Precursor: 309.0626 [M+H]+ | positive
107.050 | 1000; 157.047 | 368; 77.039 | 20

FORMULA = C13H10F2N4OS
FRAGMENTS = 157.047 C8H7F2O+, 107.050 C7H7O+
DIAGNOSTIC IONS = 107.050 = hydroxybenzyl
GROUPS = thioether; benzene ring; imidazole; pyrimidine
SMILES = FC(F)Oc1ccc(CSc2ncnc3[nH]cnc23)cc1
INSTRUMENT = Bruker timsTOF Pro 2
COLLISION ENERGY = 40 eV
CCS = 171.3
